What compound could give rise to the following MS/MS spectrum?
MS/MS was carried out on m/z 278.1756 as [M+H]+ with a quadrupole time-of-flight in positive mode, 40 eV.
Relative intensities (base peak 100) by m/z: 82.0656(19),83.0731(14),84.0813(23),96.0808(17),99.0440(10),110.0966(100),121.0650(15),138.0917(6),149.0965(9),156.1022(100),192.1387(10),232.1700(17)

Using [M+H]+, the arithmetic 278.1756 - 1.0073 gives 277.1683 Da for M.
10 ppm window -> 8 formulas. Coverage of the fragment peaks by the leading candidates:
C16H23NO3 +1.9 ppm, 93%
C13H24FNO4 -2.2 ppm, 76%
C11H24ClN5O +5.0 ppm, 47%
C10H24N5O2P +5.6 ppm, 81%
C9H20FN7O2 +7.5 ppm, 84%
The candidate C16H23NO3 wins on explained fragment intensity; error +1.9 ppm, RDBE 6.
Reading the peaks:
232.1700 C15H22NO+, loss of formic acid (or H2O + CO) (CH2O2)
192.1387 C12H18NO+, loss of C4H6O2
156.1022 C8H14NO2+, loss of C8H10O
121.0650 C8H9O+, loss of C8H15NO2
110.0966 C7H12N+, loss of C9H12O3
96.0808 C6H10N+, loss of C10H14O3
84.0813 C5H10N+, loss of C11H14O3; tetrahydropyridinium (piperidine type)
83.0731 C5H9N+, loss of C11H15O3
82.0656 C5H8N+, loss of C11H16O3
Proposed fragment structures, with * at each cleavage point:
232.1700 *C1CCCN(CCOc2cccc(CC)c2)C1
156.1022 *CCN1CCCC(C(=O)O)C1
121.0650 *Oc1cccc(CC)c1
110.0966 *CCN1CCCC(*)C1
Match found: C16H23NO3 / CCc1cccc(OCCN2CCCC(C(=O)O)C2)c1
